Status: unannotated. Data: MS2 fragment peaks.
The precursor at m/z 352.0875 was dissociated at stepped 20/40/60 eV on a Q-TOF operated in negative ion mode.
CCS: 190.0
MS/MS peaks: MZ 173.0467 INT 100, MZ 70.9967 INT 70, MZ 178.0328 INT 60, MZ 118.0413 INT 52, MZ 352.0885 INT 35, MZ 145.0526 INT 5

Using [M-H]-, the arithmetic 352.0875 + 1.0073 gives 353.0948 Da for M.
Got 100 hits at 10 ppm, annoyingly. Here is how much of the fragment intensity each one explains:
C17H15N5O2S +0.4 ppm, 100%
C12H18F3N5S2 -2.3 ppm, 100%
C12H16ClN9S +2.8 ppm, 100%
Spectrum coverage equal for C17H15N5O2S and C12H18F3N5S2. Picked C17H15N5O2S, +0.4 ppm, RDBE 13.
Fragment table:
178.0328 C9H8NOS-, loss of C8H6N4O
173.0467 C8H5N4O-, loss of C9H9NOS
145.0526 C7H5N4-, loss of C10H9NO2S
118.0413 C6H4N3-, loss of C11H10N2O2S
Answer: 4-methyl-2-(5-methylfuran-2-yl)-N-({[1,2,4]triazolo[4,3-a]pyridin-3-yl}methyl)-1,3-thiazole-5-carboxamide; C17H15N5O2S; Cc1ccc(-c2nc(C)c(C(=O)NCc3nnc4ccccn34)s2)o1
Isomers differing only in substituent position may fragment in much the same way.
